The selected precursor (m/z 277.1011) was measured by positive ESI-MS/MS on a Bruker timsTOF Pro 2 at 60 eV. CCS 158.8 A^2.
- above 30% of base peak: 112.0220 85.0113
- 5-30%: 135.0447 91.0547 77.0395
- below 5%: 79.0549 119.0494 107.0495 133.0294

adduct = [M+H]+
formula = C14H16N2O2S
smiles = Cc1ncsc1CN(C)Cc1ccccc1C(=O)O
name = 2-({methyl[(4-methyl-1,3-thiazol-5-yl)methyl]amino}methyl)benzoic acid
